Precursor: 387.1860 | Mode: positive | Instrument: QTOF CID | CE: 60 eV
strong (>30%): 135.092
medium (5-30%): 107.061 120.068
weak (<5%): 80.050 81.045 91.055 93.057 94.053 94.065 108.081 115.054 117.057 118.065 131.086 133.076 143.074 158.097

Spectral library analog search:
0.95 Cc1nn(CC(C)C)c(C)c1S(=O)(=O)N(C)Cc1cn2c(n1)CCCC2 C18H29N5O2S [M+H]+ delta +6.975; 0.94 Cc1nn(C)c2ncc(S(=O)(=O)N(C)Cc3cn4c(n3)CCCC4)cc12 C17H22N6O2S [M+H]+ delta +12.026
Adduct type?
[M+H]+
Mass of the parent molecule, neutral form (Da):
386.1776
Based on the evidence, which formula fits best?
C20H26N4O2S
Which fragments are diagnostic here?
91.055 = benzyl/tropylium
Structure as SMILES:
CC(C)(C#N)c1ccccc1CN(Cc1cn2c(n1)CCCC2)S(C)(=O)=O
